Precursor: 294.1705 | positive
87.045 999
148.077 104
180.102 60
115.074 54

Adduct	[M+H]+
Candidate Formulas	C16H23NO4 (+1.8 ppm), C9H20F5N5 (-2.3 ppm), C14H28FNS2 (-5.1 ppm), C13H27NO4S (-9.7 ppm); 14 CHNOPSFCl formulas within 10 ppm
Formula	C16H23NO4
Groups	ester, phenol, tertiary amine, benzene ring, morpholine
Smiles	CCOC(=O)CCCN1CCOC(c2cccc(O)c2)C1
Instrument	Bruker timsTOF Pro 2
Collision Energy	40 eV
Ccs	174.2
